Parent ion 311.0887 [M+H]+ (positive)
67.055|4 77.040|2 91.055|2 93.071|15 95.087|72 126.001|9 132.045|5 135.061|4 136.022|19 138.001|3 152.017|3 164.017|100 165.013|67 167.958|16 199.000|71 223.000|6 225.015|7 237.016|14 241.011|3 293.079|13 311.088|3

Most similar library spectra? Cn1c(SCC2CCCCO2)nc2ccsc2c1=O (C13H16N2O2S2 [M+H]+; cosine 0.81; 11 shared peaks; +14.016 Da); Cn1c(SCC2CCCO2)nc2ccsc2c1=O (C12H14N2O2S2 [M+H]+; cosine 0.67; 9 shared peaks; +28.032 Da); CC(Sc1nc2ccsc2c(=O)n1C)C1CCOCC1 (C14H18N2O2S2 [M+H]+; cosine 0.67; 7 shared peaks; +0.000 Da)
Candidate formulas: C7H15F4N4O3P (-1.2 ppm), C14H18N2O2S2 (+1.5 ppm), C12H20FO4PS (+3.3 ppm), C16H16F2O2S (-8.0 ppm), C9H16FN4O5P (-9.1 ppm); 65 CHNOPSFCl formulas within 10 ppm
From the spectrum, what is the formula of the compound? C14H18N2O2S2
Neutral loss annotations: H2O (water) to 293.079
What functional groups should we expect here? thioether, thiophene, pyrimidine
Suggested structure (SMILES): Cn1c(SCC2CCC(C)(C)O2)nc2sccc2c1=O
Instrument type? Bruker timsTOF Pro 2
Collision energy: 40 eV
CCS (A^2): 165.2
